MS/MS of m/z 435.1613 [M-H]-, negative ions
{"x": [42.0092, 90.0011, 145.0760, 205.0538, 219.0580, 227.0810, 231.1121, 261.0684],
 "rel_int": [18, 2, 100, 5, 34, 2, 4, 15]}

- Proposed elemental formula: C22H24N6O2S
- Substructure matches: amide, methoxy, thioether, benzene ring, indole
- Candidate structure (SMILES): CCc1ccccc1-n1nnnc1SCC(=O)NCCc1c[nH]c2cc(OC)ccc12
- Instrument: Orbitrap ID-X
- Energy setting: NCE 20
